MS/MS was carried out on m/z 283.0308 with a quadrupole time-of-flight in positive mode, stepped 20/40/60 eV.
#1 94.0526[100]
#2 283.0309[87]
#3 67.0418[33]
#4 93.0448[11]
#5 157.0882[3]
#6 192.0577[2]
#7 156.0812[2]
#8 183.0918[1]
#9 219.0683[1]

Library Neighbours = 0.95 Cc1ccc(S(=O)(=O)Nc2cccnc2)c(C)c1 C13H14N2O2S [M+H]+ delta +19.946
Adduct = [M+H]+
Formula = C12H11ClN2O2S
Fragments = 94.0526 C5H6N2+, 93.0448 C5H5N2+
Smiles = Cc1ccc(S(=O)(=O)Nc2cccnc2)c(Cl)c1
Name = 2-chloro-4-methyl-N-(pyridin-3-yl)benzene-1-sulfonamide
